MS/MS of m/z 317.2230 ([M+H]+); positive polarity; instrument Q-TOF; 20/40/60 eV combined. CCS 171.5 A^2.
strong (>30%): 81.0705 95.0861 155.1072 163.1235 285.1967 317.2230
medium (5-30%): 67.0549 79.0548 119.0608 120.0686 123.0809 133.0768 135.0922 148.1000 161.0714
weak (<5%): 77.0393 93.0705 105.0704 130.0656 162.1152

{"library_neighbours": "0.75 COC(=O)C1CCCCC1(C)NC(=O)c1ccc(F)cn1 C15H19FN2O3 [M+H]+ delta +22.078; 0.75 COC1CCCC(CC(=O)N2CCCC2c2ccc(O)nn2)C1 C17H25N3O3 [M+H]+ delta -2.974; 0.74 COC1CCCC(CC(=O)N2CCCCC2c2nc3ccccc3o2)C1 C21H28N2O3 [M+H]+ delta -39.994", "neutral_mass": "316.2151", "candidate_formulas": "C19H28N2O2 (+2.0 ppm), C17H33O3P (-3.2 ppm), C18H33ClO2 (-3.7 ppm), C14H26F2N6 (-9.4 ppm), C17H27F3N2 (+9.8 ppm); 12 CHNOPSFCl formulas within 10 ppm", "formula": "C19H28N2O2", "smiles": "COC1CCCC(CC(=O)N2CCCN(C)c3ccccc32)C1"}
